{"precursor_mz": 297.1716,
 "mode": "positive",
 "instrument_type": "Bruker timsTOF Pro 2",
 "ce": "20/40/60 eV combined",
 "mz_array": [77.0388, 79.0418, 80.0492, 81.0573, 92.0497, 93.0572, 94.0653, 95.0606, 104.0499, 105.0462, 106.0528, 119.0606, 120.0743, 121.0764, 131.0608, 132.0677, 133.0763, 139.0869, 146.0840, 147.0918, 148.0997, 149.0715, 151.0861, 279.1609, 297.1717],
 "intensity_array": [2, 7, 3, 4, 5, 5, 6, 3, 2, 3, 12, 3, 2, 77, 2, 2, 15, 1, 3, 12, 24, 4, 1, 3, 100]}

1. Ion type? [M+H]+
2. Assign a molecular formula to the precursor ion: C17H21N4O+
3. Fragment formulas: 148.0997 C9H12N2+, 147.0918 C9H11N2+, 133.0763 C8H9N2+, 121.0764 C7H9N2+, 106.0528 C6H6N2+
4. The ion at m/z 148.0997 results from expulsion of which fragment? C8H9N2O
5. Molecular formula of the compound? C17H20N4O
6. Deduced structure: CN(C)c1ccnc(C(=O)N2CCN(C)c3ccccc32)c1
